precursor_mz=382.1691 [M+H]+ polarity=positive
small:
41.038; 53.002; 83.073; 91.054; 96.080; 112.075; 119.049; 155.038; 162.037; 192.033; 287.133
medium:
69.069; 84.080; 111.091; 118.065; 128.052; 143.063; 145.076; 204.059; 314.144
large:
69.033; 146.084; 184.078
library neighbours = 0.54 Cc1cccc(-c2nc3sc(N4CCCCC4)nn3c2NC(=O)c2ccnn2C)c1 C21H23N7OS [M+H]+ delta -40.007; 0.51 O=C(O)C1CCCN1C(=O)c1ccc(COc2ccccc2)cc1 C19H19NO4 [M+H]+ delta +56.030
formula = C20H23N5OS
diagnostic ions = 84.080 = tetrahydropyridinium (piperidine type)
smiles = Cc1ccc(-c2nc3sc(N4CCCCC4)nn3c2NC(=O)C2CC2)cc1
name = N-[6-(4-METHYLPHENYL)-2-(PIPERIDIN-1-YL)IMIDAZO[2,1-B][1,3,4]THIADIAZOL-5-YL]CYCLOPROPANECARBOXAMIDE
instrument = Orbitrap ID-X
collision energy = NCE 60%
